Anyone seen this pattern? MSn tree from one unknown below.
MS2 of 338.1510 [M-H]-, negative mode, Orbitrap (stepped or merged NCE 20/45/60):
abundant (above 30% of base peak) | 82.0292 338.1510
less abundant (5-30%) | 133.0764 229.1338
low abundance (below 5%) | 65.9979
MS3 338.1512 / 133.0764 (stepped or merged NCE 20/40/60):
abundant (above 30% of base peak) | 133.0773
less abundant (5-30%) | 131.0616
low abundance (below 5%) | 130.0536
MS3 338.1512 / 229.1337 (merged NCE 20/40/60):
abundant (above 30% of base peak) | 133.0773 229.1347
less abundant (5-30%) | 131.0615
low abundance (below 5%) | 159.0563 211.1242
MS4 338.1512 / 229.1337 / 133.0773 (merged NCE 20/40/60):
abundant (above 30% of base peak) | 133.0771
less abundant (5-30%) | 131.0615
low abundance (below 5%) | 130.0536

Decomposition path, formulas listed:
C19H20N3O3-, minus C11H11NO3 gives C8H9N2-
C19H20N3O3-, minus C5H3NO2 gives C14H17N2O-, minus C6H8O gives C8H9N2-
1. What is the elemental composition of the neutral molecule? C19H21N3O3
2. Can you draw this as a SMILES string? c1c(NC(=O)c2cnoc2C)ccc2c1N(C(=O)C1CCCC1)CC2
